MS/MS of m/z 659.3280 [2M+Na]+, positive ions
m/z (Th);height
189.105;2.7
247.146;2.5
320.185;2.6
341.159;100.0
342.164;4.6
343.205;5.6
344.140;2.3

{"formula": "C16H22N4O3", "instrument": "Bruker timsTOF Pro 2", "collision_energy": "60 eV", "ccs": "248.3"}
